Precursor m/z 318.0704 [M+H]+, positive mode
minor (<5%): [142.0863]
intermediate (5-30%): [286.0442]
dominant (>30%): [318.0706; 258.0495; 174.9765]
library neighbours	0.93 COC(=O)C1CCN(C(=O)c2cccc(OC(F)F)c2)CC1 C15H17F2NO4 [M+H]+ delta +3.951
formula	C14H14ClF2NO3
fragments	286.0442 C13H11ClF2NO2+, 258.0495 C12H11ClF2NO+, 174.9765 C7H2ClF2O+
smiles	COC(=O)C1CCN(C(=O)c2cc(F)c(F)cc2Cl)CC1
name	methyl 1-(2-chloro-4,5-difluorobenzoyl)piperidine-4-carboxylate
instrument	Bruker timsTOF Pro 2
collision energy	20 eV
ccs	165.6
